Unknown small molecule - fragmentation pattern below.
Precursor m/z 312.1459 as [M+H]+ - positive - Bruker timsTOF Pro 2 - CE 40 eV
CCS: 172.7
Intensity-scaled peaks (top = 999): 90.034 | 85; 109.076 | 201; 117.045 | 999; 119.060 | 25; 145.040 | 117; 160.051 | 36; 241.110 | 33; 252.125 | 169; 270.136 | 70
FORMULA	C16H17N5O2
SMILES	Cc1nc(C2CCCN(C(=O)c3ccc(C#N)c(C)n3)C2)no1
